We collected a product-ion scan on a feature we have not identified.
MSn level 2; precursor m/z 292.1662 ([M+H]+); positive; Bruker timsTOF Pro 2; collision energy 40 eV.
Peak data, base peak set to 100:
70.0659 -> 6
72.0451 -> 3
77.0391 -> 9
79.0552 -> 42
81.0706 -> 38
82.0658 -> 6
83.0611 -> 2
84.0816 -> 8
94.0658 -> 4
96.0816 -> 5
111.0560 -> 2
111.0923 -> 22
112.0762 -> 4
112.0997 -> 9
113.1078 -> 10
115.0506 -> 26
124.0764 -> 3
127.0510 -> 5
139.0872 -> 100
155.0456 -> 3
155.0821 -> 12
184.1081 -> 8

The [M+H]+ assignment implies a neutral mass of 292.1662 - 1.0073 = 291.1589 Da.
Searched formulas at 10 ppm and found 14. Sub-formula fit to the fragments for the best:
C12H22FN3O4 -1.8 ppm, 96%
C15H21N3O3 +2.2 ppm, 100%
C9H22N7O2P +5.7 ppm, 100%
C8H18FN9O2 +7.5 ppm, 99%
C12H25N3O3S -9.4 ppm, 96%
Parsimony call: C15H21N3O3 (+2.2 ppm, RDBE 7) beats C9H22N7O2P, which covers the fragments equally but needs more heteroatom kinds.
Identify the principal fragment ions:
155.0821 C7H11N2O2+, loss of C8H11NO
139.0872 C7H11N2O+, loss of C8H11NO2
115.0506 C4H7N2O2+, loss of C11H15NO
113.1078 C6H13N2+, loss of C9H9NO3
111.0923 C6H11N2+, loss of C9H11NO3
81.0706 C6H9+, loss of C9H13N3O3
79.0552 C6H7+, loss of C9H15N3O3
It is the C15H21N3O3 compound drawn as O=C(C(=O)N1CCC12CCC2)N1CCN(C2CC2)C(=O)C1.
Caveat: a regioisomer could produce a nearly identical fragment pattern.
